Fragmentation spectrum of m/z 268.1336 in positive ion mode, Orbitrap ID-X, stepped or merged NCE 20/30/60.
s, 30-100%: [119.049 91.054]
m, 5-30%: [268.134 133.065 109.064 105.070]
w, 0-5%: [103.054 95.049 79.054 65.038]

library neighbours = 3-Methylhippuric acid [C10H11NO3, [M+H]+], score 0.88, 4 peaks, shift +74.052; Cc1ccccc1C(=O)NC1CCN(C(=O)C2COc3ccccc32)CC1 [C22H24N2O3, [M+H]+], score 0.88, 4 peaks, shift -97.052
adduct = [M+H]+
neutral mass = 267.1259
formula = C17H17NO2
precursor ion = C17H18NO2+
smiles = Cc1cccc(C(=O)NC2COc3ccccc3C2)c1
